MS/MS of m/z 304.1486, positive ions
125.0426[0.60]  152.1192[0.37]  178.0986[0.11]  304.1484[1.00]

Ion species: [M+H]+. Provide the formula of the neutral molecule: C16H21N3OS. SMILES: CC(C)(C(=O)N1CCCC(c2ccn[nH]2)C1)c1cccs1. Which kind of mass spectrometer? Bruker timsTOF Pro 2. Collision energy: 20 eV. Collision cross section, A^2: 166.0.
